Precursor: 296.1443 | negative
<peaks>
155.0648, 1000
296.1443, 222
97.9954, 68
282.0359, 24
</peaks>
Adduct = [M-H]-
Candidate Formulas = C14H23N3O2S (+1.6 ppm), C13H28ClNO2S (-4.5 ppm), C15H24NO3P (+7.4 ppm), C11H25Cl2N5 (+9.7 ppm); 22 CHNOPSFCl formulas within 10 ppm
Formula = C14H23N3O2S
Fragments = 155.0648 C7H11N2S-; 97.9954 C3H2N2S-
Smiles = CC(C)(C)c1cnc(NC(=O)NC2CC(O)C2(C)C)s1
Instrument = Bruker timsTOF Pro 2
Collision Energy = 20 eV
Ccs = 180.6
